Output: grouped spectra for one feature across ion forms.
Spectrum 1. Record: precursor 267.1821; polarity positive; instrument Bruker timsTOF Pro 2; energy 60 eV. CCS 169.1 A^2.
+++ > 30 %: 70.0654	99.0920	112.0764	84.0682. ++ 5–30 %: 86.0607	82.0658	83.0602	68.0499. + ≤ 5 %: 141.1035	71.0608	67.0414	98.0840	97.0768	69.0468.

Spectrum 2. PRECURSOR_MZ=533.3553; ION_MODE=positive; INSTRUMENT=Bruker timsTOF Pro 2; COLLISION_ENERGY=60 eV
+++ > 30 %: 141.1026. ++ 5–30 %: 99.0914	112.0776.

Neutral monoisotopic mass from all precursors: 266.1748 from 267.1821 as [M+H]+, 266.1740 from 533.3553 as [2M+H]+.
FORMULA: C13H22N4O2
FRAGMENTS: from the [2M+H]+ precursor, 141.1026 C7H13N2O+, 112.0776 C6H10NO+, 99.0914 C5H11N2+
SMILES: CC(=O)N1CCN(Cc2nnc(C(C)(C)C)o2)CC1
